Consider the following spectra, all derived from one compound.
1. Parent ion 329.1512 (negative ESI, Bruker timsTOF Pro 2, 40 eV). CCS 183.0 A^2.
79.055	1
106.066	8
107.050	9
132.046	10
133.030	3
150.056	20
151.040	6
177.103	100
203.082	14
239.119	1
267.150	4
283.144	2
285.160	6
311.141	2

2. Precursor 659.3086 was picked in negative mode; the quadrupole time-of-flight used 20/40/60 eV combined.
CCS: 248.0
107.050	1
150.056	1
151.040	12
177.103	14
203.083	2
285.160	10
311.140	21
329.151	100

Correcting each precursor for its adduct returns 330.1585 from 329.1512 as [M-H]-; 330.1579 from 659.3086 as [2M-H]-.
- Write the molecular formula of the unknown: C18H22N2O4
- Note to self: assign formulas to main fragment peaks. from the [2M-H]- precursor, 329.151 C18H21N2O4-; 311.140 C18H19N2O3-; 285.160 C17H21N2O2-; 177.103 C10H13N2O-; 151.040 C8H7O3-
- In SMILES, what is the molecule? CCNC(=O)c1ccc(C)c(NC(=O)C2CC=CCC2C(=O)O)c1
